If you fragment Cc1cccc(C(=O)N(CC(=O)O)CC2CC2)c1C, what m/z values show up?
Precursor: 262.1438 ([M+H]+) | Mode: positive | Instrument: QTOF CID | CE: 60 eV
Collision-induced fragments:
strong (>30%): 77.0395 79.0551 103.0549 105.0707
medium (5-30%): 133.0660
